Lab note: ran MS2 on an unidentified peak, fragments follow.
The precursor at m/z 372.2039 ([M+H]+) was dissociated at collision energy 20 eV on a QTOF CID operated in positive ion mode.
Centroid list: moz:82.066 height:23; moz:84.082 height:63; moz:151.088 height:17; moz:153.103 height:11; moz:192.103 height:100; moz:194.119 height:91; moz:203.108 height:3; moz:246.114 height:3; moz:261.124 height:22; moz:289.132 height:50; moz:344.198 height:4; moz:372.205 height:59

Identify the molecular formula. C19H25N5O3. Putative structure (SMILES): c1c2c(cc(OC)c1OC)CCN(C(=O)c1cn(C3CCNCC3)nn1)C2.
